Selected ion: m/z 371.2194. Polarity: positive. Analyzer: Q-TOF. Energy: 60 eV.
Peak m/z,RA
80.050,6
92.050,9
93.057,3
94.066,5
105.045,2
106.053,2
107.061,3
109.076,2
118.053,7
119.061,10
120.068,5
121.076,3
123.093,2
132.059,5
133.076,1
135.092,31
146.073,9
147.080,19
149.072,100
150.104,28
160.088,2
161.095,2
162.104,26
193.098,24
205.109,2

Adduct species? [M+H]+. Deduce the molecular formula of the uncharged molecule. C19H26N6O2. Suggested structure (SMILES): CC1Cc2c(C(=O)N3CCc4nc(N(C)C)ncc4C3)nn(C)c2C(C)O1.
